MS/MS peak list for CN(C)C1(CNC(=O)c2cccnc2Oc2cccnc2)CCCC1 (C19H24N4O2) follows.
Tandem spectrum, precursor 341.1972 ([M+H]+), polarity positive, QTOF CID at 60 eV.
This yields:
**S (30-100%)** 199.0508
**M (5-30%)** 78.0338	79.0542	81.0699	116.0497	122.0240	142.0528	143.0605	171.0557
**W (0-5%)** 145.0760	173.0709
Ion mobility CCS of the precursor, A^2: 186.6
